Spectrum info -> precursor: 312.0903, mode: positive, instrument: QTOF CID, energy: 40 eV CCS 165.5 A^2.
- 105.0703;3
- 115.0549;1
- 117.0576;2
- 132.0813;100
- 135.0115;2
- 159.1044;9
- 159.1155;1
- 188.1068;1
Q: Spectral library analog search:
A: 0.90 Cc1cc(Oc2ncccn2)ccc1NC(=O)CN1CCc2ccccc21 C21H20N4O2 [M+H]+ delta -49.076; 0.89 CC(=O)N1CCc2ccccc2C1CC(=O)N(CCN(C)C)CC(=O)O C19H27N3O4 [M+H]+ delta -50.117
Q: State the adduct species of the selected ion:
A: [M+H]+
Q: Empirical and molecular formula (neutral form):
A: C14H17NO5S
Q: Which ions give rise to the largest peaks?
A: 159.1044 C11H13N+, 132.0813 C9H10N+, 105.0703 C8H9+
Q: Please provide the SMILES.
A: CC(C(=O)N1CCc2ccccc2C1C(=O)O)S(C)(=O)=O
